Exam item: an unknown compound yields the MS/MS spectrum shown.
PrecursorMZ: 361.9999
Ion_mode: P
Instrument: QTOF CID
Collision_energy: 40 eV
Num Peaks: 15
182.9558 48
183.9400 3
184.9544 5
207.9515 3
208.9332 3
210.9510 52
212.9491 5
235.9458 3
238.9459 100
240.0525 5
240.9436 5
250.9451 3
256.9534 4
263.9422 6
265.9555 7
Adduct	[M+H]+
Formula	C12H8BrN7O2
Smiles	Cn1cc(-c2noc(-c3cc(Br)cc4[nH]c(=O)[nH]c34)n2)nn1
